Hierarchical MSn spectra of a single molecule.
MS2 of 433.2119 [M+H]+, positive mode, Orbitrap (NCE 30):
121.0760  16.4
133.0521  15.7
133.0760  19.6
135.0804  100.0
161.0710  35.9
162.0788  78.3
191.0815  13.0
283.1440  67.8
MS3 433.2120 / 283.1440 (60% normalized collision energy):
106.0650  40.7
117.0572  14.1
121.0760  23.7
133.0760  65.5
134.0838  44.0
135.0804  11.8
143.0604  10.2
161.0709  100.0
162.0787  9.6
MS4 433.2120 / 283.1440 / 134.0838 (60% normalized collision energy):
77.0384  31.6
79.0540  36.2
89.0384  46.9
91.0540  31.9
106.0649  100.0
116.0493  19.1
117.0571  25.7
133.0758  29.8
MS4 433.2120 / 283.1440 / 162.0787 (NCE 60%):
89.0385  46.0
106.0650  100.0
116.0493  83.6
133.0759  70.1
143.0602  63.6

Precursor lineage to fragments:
C26H29N2O4+, minus C9H10O2 gives C17H19N2O2+, minus C9H9O2 gives C8H10N2+
C26H29N2O4+, minus C9H10O2 gives C17H19N2O2+, minus C8H9O gives C9H10N2O+
{"formula": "C26H28N2O4", "smiles": "O(CC(=O)Nc1cccc(NC(=O)COc2c(C)cccc2C)c1)c1c(C)cccc1C"}
